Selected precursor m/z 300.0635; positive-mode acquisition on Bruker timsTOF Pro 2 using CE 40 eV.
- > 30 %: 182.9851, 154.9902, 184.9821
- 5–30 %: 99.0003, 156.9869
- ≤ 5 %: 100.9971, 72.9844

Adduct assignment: [M+H]+
Which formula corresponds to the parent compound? C13H14ClNO5
Output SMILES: COC(=O)C(C)(C)NC(=O)c1cc(Cl)c2c(c1)OCO2
Chemical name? methyl 2-[(7-chloro-1,3-dioxaindan-5-yl)formamido]-2-methylpropanoate
